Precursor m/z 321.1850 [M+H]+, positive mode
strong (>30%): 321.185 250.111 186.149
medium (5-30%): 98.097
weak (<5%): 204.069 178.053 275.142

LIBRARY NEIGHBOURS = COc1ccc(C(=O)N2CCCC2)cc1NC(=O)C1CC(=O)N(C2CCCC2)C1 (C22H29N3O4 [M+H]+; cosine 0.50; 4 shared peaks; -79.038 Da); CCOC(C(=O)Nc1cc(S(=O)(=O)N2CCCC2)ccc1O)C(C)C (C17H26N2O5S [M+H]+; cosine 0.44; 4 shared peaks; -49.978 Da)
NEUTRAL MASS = 320.1770
FORMULA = C14H28N2O4S
FRAGMENTS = 250.111 C10H20NO4S+; 204.069 C8H14NO3S+; 186.149 C10H20NO2+; 98.097 C6H12N+
SMILES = CCOCC(O)CN1CCC(S(=O)(=O)N2CCCC2)CC1
INSTRUMENT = Bruker timsTOF Pro 2
COLLISION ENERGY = 20 eV
CCS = 174.7
